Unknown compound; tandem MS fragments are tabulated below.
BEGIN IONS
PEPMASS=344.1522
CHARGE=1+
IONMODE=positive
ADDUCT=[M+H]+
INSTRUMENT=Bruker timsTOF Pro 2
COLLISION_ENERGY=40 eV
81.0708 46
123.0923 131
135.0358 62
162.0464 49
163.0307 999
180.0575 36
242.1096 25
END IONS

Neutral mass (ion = [M+H]+): 344.1522 - 1.0073 = 343.1449 Da.
10 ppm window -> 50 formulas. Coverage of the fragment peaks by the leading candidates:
C18H22N3O2P -0.1 ppm, 100%
C17H18FN5O2 +1.4 ppm, 100%
C14H19F2N5O3 -2.0 ppm, 100%
C12H19ClFN9 +3.9 ppm, 98%
Equal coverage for C17H18FN5O2 and C18H22N3O2P in the MS/MS; the formula we report is C17H18FN5O2 (+1.4 ppm, RDBE 11).
Peak-by-peak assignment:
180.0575 C8H7FN3O+, loss of C9H12N2O
163.0307 C8H4FN2O+, loss of C9H15N3O
162.0464 C8H5FN3+, loss of C9H14N2O2
135.0358 C7H4FN2+, loss of C10H15N3O2
81.0708 C6H9+, loss of C11H10FN5O2
Portions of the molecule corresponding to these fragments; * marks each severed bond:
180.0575 *NC(=O)c1cc(F)cc2[nH]cnc12
163.0307 *C(=O)c1cc(F)cc2[nH]cnc12
135.0358 *c1cc(F)cc2[nH]cnc12
81.0708 *C1(*)CCCCC1
What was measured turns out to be c1(C)nc(C2(NC(=O)c3cc(F)cc4[nH]cnc34)CCCCC2)no1, i.e. C17H18FN5O2.
